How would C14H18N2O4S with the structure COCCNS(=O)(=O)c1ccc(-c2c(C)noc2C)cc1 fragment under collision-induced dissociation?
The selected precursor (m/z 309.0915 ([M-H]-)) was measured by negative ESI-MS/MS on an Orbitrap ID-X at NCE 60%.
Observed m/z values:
63.962:51 / 64.970:100 / 118.066:21 / 129.058:16 / 130.065:42 / 145.053:14 / 146.024:17 / 157.053:37 / 157.076:12 / 160.040:10 / 171.068:60 / 172.076:28 / 173.047:23 / 174.055:20 / 195.011:22 / 249.033:9.
